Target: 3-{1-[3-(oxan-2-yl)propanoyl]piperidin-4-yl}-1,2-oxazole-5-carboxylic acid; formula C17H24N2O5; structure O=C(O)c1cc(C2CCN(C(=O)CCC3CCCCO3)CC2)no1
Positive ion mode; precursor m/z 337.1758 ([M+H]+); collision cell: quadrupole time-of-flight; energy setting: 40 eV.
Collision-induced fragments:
strong (>30%): 197.0930 [C9H13N2O3+]
medium (5-30%): 81.0458 81.0706 [C6H9+] 85.0293 [C4H5O2+] 95.0862 [C7H11+] 97.0655 [C6H9O+] 123.0811 [C8H11O+] 123.0926 [C7H11N2+] 141.0915 [C8H13O2+] 151.0871 [C8H11N2O+]
weak (<5%): 79.0553 [C6H7+] 180.0657 [C9H10NO3+]
CCS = 181.9
